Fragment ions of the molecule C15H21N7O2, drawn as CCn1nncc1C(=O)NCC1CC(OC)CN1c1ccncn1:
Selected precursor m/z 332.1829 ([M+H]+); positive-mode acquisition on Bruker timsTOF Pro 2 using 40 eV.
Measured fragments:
120.056:349 146.072:176 152.082:183 160.088:716 192.114:999 203.093:133 209.141:159 235.120:366
CCS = 181.3
